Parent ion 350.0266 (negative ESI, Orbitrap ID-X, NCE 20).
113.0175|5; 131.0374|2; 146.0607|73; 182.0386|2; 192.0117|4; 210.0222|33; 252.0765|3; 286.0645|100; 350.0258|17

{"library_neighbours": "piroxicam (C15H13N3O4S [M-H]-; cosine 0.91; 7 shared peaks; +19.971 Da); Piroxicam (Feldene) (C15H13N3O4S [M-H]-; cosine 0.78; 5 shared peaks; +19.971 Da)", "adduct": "[M-H]-", "neutral_mass": "351.0347", "candidate_formulas": "C17H9F4NOS (-0.6 ppm), C9H11ClF5N5S (-1.4 ppm), C14H13N3O4S2 (-2.5 ppm), C8H12F3N3O7S (-2.6 ppm), C12H7F2N7O2S (-3.2 ppm); 58 CHNOPSFCl formulas within 5 ppm", "formula": "C14H13N3O4S2", "class": "Organoheterocyclic compounds > Benzothiazines", "name": "meloxicam", "smiles": "Cc1cnc(NC(=O)C2=C(O)c3ccccc3S(=O)(=O)N2C)s1"}
